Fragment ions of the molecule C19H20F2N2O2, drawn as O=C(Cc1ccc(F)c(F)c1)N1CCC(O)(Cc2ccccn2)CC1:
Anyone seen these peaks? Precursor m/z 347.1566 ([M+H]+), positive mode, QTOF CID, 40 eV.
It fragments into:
strong (>30%): 146.0972 158.0971
medium (5-30%): 93.0582 117.0581 127.0363 130.0662 143.0739 144.0812
weak (<5%): 82.0660 156.0813
CCS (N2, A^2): 173.3
